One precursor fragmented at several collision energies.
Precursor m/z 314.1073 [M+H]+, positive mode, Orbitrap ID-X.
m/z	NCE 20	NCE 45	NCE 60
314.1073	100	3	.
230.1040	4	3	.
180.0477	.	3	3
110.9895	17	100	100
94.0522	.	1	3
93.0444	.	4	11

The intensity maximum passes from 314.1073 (C15H16N5OS+) at low energy to 110.9895 (C5H3OS+) at high energy.
1. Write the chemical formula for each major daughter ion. 110.9895 C5H3OS+, 93.0444 C5H5N2+
2. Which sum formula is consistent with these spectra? C15H15N5OS
3. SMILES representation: O=C(c1cccs1)N1CCN(c2nnc3ccccn23)CC1
4. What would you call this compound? 1-(THIOPHENE-2-CARBONYL)-4-{[1,2,4]TRIAZOLO[4,3-A]PYRIDIN-3-YL}PIPERAZINE
